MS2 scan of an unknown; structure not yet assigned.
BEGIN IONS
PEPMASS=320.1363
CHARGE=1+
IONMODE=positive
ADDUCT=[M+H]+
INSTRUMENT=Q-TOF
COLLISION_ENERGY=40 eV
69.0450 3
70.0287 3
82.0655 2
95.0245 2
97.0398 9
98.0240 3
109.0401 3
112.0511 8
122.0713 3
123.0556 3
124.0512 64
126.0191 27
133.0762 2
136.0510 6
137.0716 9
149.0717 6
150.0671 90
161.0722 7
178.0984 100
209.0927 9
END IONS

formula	C14H17N5O4
smiles	COc1cc(C(=O)NC2CCCN(c3ncc[nH]c3=O)C2)on1
